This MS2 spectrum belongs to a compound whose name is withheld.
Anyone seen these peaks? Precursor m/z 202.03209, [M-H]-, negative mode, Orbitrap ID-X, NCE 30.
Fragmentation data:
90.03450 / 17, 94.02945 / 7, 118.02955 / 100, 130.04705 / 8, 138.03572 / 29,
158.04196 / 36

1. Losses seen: CO2 (carbon dioxide) to 158.04196
2. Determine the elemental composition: C8H7F2NO3
3. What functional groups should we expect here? carboxylic acid, pyridine
4. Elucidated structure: O=C(O)c1ccn(CC(F)F)c(=O)c1
